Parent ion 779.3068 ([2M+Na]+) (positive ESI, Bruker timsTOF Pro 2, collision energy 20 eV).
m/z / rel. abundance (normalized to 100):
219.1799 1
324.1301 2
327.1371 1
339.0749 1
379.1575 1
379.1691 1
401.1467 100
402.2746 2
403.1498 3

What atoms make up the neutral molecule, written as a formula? C22H22N2O4. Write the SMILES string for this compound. O=C(O)C1CN(C(=O)c2ccc(N3CCCC3=O)cc2)CC1c1ccccc1.
